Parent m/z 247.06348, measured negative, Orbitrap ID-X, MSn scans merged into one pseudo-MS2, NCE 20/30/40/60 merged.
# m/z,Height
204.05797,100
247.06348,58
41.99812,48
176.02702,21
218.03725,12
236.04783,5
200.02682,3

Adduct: [M-H]-
Formula: C13H13ClN2O
Fragments: 218.03725 C12H9ClNO-; 204.05797 C12H11ClN-; 176.02702 C10H7ClN-; 41.99812 CNO-
Diagnostic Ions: 41.99812 = cyanate
Groups: amide; benzene ring; indole; aryl chloride
Smiles: NC(=O)C1CCCc2c1[nH]c1ccc(Cl)cc21
